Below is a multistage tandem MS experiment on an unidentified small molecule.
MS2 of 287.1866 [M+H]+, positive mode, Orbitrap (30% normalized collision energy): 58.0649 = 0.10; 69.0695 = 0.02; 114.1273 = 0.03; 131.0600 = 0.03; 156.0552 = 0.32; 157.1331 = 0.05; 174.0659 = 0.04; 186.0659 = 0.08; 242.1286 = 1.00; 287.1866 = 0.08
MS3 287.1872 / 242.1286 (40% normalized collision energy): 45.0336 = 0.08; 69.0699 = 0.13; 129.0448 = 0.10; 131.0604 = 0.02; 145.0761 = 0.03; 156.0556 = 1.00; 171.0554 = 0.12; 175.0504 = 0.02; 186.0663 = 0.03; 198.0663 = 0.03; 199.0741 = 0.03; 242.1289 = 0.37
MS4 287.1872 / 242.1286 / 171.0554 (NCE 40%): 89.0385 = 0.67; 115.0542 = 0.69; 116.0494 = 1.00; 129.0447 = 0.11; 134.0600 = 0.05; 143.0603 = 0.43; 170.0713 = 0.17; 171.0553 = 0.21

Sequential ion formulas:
C16H23N4O+, minus C2H7N gives C14H16N3O+, minus C4H9N gives C10H7N2O+
Formula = C16H22N4O
Name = N-[1-(dimethylamino)-3-methylbutan-2-yl]phthalazine-1-carboxamide
Smiles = CC(C)C(CN(C)C)NC(=O)c1nncc2ccccc12
